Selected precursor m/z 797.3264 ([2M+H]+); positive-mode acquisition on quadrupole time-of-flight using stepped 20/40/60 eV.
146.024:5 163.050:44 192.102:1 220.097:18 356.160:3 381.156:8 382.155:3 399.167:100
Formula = C20H22N4O5
Fragments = 399.167 C20H23N4O5+, 381.156 C20H21N4O4+, 356.160 C19H22N3O4+, 220.097 C12H14NO3+, 163.050 C8H7N2O2+, 146.024 C8H4NO2+
Smiles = c1(N2CCC(NC(=O)c3cccc(NC(N)=O)c3)C2=O)cc(OC)cc(OC)c1
Name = 3-(carbamoylamino)-N-[1-(3,5-dimethoxyphenyl)-2-oxopyrrolidin-3-yl]benzamide
